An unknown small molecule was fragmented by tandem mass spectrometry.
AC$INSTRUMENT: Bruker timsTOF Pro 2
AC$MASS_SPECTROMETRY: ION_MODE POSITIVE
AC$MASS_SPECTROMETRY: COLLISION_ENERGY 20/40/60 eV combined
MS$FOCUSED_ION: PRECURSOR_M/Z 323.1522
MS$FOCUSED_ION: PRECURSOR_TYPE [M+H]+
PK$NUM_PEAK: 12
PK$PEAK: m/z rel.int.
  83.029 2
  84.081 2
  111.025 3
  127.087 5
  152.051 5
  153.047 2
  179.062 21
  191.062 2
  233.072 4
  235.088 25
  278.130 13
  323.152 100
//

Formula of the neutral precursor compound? C15H19FN4O3. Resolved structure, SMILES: CN(CC(N)=O)CC1CN(c2nc3cc(F)ccc3o2)CCO1. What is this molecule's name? 2-({[4-(5-fluoro-1,3-benzoxazol-2-yl)morpholin-2-yl]methyl}(methyl)amino)acetamide.
